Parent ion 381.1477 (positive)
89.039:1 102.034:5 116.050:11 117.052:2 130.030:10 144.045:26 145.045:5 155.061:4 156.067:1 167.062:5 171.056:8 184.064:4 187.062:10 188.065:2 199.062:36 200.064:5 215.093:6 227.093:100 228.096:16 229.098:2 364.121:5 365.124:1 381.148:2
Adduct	[M+H]+
Formula	C19H17FN6O2
Smiles	c1(NCc2nnc3n(CC)c(=O)c4ccccc4n23)ccc(C(N)=O)c(F)c1
Instrument	Bruker timsTOF Pro 2
Collision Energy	20/40/60 eV combined
Ccs	193.7
